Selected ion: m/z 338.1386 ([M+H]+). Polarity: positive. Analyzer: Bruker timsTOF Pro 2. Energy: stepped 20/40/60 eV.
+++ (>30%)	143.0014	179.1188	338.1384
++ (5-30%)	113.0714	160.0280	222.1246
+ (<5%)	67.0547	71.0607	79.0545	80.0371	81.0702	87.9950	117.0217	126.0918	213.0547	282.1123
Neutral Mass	337.1306
Precursor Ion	C15H21ClN5O2+
Fragments	222.1246 C11H16N3O2+; 160.0280 C5H7ClN3O+; 143.0014 C5H4ClN2O+; 113.0714 C5H9N2O+
Formula	C15H20ClN5O2
Rdbe	8
Groups	amide, pyrazole, aryl chloride
Name	4-chloro-N-[(1S,3R)-3-[(5-ethyl-1,3,4-oxadiazol-2-yl)methyl]cyclopentyl]-1-methyl-1H-pyrazole-5-carboxamide
Smiles	c1(C(=O)NC2CCC(Cc3nnc(CC)o3)C2)c(Cl)cnn1C
